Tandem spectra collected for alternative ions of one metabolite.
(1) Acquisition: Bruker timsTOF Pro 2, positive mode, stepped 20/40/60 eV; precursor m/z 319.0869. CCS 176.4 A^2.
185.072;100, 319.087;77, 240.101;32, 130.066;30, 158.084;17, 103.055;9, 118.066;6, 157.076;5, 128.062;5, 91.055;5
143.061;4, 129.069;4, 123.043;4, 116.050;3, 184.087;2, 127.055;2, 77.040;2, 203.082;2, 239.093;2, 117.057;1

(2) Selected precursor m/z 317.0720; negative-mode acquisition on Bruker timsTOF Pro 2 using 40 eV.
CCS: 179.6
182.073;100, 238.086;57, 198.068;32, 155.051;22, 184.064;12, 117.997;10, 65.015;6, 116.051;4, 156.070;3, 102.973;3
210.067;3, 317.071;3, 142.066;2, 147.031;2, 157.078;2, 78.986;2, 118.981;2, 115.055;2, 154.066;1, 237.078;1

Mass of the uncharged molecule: 318.0796 from 319.0869 as [M+H]+; 318.0793 from 317.0720 as [M-H]-.
Formula	C14H14N4O3S
Fragments	from the [M+H]+ precursor, 240.101 C13H12N4O+; 158.084 C10H10N2+; 157.076 C10H9N2+; 143.061 C9H7N2+; 91.055 C7H7+
Smiles	o1nc(CS(C)(=O)=O)nc1-c1cc(-c2ccc(C)cc2)n[nH]1
Name	3-(methanesulfonylmethyl)-5-[3-(4-methylphenyl)-1H-pyrazol-5-yl]-1,2,4-oxadiazole
